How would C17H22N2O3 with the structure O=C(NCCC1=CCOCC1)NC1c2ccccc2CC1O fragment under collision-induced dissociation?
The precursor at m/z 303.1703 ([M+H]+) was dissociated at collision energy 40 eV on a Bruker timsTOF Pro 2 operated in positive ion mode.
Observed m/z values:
**short [up to 5%]** 103.0545
**medium [5 to 30%]** 77.0395	79.0549	91.0546	93.0699	105.0700	115.0542
**tall [over 30%]** 133.0648
